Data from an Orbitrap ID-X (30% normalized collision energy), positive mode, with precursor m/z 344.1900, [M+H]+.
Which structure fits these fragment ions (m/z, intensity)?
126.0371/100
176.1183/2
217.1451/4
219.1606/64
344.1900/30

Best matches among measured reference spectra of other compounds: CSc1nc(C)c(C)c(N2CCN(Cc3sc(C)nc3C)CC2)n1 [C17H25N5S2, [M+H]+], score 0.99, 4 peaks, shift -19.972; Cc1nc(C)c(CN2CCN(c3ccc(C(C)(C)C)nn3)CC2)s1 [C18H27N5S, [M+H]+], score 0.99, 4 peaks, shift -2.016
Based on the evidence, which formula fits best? C18H25N5S
Fragment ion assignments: 219.1606 C12H19N4+, 217.1451 C12H17N4+, 126.0371 C6H8NS+
Structure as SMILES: Cc1nc(C)c(CN2CCN(c3ncnc4c3CCCC4)CC2)s1
What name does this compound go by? 4-{4-[(2,4-dimethyl-1,3-thiazol-5-yl)methyl]piperazin-1-yl}-5,6,7,8-tetrahydroquinazoline
